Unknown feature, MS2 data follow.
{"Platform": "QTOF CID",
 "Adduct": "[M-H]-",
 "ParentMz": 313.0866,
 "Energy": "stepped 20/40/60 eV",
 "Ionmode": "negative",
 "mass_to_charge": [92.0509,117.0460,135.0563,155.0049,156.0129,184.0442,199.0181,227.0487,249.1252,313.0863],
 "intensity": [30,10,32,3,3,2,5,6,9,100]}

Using [M-H]-, the arithmetic 313.0866 + 1.0073 gives 314.0939 Da for M.
Candidate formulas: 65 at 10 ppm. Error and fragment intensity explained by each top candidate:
C13H18N2O5S +0.7 ppm, 100%
C15H15N4O2P +2.0 ppm, 91%
C14H11FN6O2 +3.6 ppm, 89%
The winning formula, C13H18N2O5S, shows a +0.7 ppm deviation and RDBE 6.
The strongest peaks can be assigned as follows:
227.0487 C9H11N2O3S-, loss of C4H6O2
199.0181 C7H7N2O3S-, loss of C6H10O2
156.0129 C6H6NO2S-, loss of C7H11NO3
92.0509 C6H6N-, loss of C7H11NO5S
Suggested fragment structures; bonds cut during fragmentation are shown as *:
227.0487 *C(*)CNC(=O)c1ccc(S(N)(=O)=O)cc1
199.0181 *NC(=O)c1ccc(S(N)(=O)=O)cc1
156.0129 *c1ccc(S(N)(=O)=O)cc1
Formula C13H18N2O5S - structure CCOC(=O)C(C)CNC(=O)c1ccc(S(N)(=O)=O)cc1.
